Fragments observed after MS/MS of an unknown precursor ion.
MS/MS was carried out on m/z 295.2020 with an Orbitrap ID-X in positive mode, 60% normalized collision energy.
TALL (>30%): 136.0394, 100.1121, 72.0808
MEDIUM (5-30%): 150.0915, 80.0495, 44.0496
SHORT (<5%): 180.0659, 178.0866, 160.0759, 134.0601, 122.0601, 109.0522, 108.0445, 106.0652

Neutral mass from [M+H]+: 295.2020 - 1.0073 = 294.1947 Da.
Mass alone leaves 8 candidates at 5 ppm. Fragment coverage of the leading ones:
C9H26N8OS -1.0 ppm, 51%
C16H26N2O3 +1.3 ppm, 99%
C14H28F2N2S +2.0 ppm, 50%
C13H27FN2O4 -2.6 ppm, 50%
C11H27ClN6O +4.2 ppm, 51%
Best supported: C16H26N2O3, mass error +1.3 ppm, RDBE 5.
Interpretation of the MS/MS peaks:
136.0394 C7H6NO2+, loss of C9H21NO
100.1121 C6H14N+, loss of C10H13NO3
80.0495 C5H6N+, loss of C11H21NO3
72.0808 C4H10N+, loss of C12H17NO3
44.0496 C2H6N+, loss of C14H21NO3
Substructures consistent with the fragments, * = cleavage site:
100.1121 *CCN(CC)CC
72.0808 *N(CC)CC
Spectrum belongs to Propoxycaine (C16H26N2O3); structure given as CCCOc1cc(N)ccc1C(=O)OCCN(CC)CC.
What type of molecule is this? Benzene and substituted derivatives / Benzoic acids and derivatives
